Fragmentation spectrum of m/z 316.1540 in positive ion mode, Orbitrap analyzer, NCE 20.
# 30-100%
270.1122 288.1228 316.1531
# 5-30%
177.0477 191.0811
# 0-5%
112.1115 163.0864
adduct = [M+H]+
formula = C18H21NO4
fragments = 288.1228 C16H18NO4+, 270.1122 C16H16NO3+
rdbe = 9
smiles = CCCn1c(C)c(C(=O)OCC)c(O)c(-c2ccccc2)c1=O
